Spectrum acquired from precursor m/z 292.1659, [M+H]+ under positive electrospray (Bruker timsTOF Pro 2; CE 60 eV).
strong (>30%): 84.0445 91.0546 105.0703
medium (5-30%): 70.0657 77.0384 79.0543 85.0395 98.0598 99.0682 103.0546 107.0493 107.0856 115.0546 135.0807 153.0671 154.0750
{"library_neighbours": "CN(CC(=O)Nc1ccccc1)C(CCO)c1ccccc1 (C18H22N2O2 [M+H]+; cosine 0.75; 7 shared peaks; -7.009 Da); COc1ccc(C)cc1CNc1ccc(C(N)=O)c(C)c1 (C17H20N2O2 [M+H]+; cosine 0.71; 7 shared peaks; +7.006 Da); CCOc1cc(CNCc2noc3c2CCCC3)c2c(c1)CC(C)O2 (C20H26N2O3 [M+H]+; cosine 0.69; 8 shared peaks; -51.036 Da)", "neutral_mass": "291.1583", "formula": "C15H21N3O3", "fragments": "135.0807 C9H11O+; 105.0703 C8H9+; 91.0546 C7H7+; 84.0445 C4H6NO+; 79.0543 C6H7+", "smiles": "CCc1ccc(OCC(=O)NC2CCN(C(N)=O)C2)cc1"}
